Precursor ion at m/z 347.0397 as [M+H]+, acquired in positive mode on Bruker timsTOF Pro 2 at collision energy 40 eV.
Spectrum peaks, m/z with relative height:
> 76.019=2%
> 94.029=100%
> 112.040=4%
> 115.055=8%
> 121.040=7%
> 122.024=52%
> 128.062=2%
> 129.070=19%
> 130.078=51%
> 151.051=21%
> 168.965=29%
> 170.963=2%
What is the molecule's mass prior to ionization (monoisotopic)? 346.0317
Write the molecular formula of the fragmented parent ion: C16H16BrN2O2+
Which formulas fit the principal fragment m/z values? 168.965 C7H6Br+; 151.051 C7H7N2O2+; 130.078 C10H10+; 122.024 C6H4NO2+; 94.029 C5H4NO+
m/z 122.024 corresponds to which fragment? C6H4NO2+
If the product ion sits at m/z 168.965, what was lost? C9H10N2O2
Best-fit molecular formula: C16H15BrN2O2
RDBE: 10
What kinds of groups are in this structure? amide, phenol, benzene ring, pyridine, aryl bromide
What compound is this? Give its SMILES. O=C(c1cc(O)ccn1)N1CC(Cc2ccccc2Br)C1
Which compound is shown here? 2-{3-[(2-bromophenyl)methyl]azetidine-1-carbonyl}pyridin-4-ol
